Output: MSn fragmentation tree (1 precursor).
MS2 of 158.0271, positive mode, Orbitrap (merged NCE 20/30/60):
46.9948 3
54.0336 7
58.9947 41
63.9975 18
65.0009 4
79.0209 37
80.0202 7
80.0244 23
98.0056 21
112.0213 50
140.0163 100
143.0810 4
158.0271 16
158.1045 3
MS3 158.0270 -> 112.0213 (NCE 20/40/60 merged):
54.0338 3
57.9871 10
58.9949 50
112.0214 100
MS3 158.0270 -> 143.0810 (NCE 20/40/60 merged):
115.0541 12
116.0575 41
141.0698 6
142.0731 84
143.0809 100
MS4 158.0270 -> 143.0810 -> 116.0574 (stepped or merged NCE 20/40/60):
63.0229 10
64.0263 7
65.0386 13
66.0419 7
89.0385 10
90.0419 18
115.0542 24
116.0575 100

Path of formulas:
C6H8NO2S+ -(CH2O2)-> C5H6NS+
Q: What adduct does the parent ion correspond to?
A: [M+H]+
Q: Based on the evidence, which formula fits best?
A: C6H7NO2S
Q: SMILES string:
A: O=C(O)CCc1nccs1
Q: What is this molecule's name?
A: 3-(2-Thiazolyl)propionic acid
